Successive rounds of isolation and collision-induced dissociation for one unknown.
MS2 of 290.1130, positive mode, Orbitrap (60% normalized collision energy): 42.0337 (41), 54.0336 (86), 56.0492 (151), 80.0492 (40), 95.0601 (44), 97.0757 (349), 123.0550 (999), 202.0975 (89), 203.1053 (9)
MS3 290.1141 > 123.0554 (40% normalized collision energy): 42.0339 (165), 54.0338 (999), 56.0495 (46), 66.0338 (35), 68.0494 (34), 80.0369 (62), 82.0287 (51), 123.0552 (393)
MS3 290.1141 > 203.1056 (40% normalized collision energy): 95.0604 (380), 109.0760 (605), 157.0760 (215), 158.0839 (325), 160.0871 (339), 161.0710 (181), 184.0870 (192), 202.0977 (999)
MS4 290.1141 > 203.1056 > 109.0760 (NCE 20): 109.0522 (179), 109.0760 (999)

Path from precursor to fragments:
C14H16N3O4+ -(C8H9NO3)-> C6H7N2O+
Precursor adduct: [M+H]+
Formula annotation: C14H15N3O4
Please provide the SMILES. c1(C(=O)Nc2cccc(OCC(=O)O)c2)cc(C)nn1C
